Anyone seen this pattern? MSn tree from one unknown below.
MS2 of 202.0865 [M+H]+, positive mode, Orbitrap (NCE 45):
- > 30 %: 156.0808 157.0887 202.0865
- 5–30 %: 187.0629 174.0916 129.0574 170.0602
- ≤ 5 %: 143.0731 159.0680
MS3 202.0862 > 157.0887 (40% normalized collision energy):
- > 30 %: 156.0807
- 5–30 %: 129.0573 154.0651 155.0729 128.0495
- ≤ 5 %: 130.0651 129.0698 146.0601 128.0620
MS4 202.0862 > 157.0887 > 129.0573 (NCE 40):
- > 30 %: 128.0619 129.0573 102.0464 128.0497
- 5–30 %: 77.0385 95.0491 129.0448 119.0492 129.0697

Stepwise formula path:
C12H12NO2+ -(CHO2)-> C11H11N+ -(C2H4)-> C9H7N+
{"formula": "C12H11NO2", "name": "2-(quinolin-3-yl)propanoic acid", "smiles": "CC(C(=O)O)c1cnc2ccccc2c1"}
